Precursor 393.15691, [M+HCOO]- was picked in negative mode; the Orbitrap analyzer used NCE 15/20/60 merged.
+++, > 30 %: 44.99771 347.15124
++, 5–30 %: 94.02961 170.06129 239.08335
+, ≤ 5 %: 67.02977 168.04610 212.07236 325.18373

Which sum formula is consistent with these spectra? C20H20N4O2
Output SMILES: O=C(NC1CC(Cn2cccn2)C1)c1ccc(Oc2cccnc2)cc1
